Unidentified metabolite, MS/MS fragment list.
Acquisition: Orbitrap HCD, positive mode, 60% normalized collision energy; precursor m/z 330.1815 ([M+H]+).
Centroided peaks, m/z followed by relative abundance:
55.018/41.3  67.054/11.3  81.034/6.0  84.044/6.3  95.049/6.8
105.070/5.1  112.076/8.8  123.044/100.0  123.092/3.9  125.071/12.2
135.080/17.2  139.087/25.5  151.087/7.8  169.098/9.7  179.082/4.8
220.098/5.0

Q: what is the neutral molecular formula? C18H23N3O3. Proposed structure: COc1cccc(CCNC(=O)Cn2cnc(C(C)C)cc2=O)c1.
